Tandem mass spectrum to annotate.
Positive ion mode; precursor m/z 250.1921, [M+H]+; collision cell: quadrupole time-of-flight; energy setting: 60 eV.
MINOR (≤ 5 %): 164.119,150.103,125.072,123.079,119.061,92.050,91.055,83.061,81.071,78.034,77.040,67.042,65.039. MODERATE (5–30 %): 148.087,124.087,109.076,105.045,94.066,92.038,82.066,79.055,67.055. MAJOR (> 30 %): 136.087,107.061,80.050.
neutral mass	249.1841
precursor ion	C14H24N3O+
fragments	136.087 C7H10N3+; 124.087 C6H10N3+; 107.061 C6H7N2+; 94.066 C6H8N+; 80.050 C5H6N+
formula	C14H23N3O
groups	alcohol, pyrimidine
name	2-{[(4,5-dimethylpyrimidin-2-yl)amino]methyl}-2-methylcyclohexan-1-ol
smiles	Cc1cnc(NCC2(C)CCCCC2O)nc1C
